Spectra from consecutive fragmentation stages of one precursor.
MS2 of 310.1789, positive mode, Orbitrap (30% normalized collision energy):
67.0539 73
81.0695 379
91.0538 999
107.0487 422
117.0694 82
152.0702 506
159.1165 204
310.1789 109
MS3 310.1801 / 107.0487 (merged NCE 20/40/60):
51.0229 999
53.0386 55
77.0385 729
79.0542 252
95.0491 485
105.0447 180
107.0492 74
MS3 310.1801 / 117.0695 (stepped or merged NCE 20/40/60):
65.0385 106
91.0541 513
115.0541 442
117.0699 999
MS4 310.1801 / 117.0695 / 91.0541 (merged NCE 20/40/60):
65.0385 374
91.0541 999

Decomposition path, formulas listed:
C20H24NO2+, minus C13H17NO gives C7H7O+
C20H24NO2+, minus C11H15NO2 gives C9H9+, minus C2H2 gives C7H7+
{"adduct": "[M+H]+", "formula": "C20H23NO2", "smiles": "O=C(COc1ccccc1)NCC1(c2ccccc2)CCCC1"}
